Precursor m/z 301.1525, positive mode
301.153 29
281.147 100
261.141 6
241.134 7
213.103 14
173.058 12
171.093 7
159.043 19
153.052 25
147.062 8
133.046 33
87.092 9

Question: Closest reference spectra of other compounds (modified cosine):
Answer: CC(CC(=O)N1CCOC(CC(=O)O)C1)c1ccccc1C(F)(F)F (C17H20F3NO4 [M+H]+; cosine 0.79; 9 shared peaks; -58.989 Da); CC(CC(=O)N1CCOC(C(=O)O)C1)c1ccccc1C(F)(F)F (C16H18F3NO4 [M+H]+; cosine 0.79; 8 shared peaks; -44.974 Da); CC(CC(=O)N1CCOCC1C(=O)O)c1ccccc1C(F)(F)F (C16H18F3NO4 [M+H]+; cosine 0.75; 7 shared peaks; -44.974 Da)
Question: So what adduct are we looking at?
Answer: [M+H]+
Question: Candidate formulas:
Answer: C15H19F3N2O (+0.9 ppm), C17H23ClF2 (-1.4 ppm), C15H25ClN2S (+8.4 ppm); 29 CHNOPSFCl formulas within 10 ppm
Question: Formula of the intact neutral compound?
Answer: C15H19F3N2O
Question: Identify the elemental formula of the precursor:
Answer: C15H20F3N2O+
Question: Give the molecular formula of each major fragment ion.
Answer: 281.147 C15H19F2N2O+, 213.103 C13H13N2O+, 173.058 C9H8F3+, 159.043 C8H6F3+, 87.092 C4H11N2+
Question: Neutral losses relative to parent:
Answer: FH (hydrogen fluoride) to 281.147
Question: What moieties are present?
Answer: amide, primary amine, benzene ring, pyrrolidine, trifluoromethyl
Question: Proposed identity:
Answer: 1-(3-aminopyrrolidin-1-yl)-3-[2-(trifluoromethyl)phenyl]butan-1-one
Question: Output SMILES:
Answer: C1C(N)CCN1C(=O)CC(C)c1ccccc1C(F)(F)F
Question: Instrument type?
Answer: Bruker timsTOF Pro 2
Question: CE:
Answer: stepped 20/40/60 eV
Question: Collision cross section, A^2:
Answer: 161.3
